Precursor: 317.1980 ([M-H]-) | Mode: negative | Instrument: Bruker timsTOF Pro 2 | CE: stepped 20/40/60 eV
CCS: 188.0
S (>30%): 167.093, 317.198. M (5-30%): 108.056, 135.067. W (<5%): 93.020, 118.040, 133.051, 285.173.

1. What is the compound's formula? C17H26N4O2
2. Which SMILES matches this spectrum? COC1CC(c2ncn[nH]2)N(C(=O)C=C2CCC(C)(C)CC2)C1
3. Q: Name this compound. 2-(4,4-dimethylcyclohexylidene)-1-[(2S,4R)-4-methoxy-2-(1H-1,2,4-triazol-5-yl)pyrrolidin-1-yl]ethan-1-one
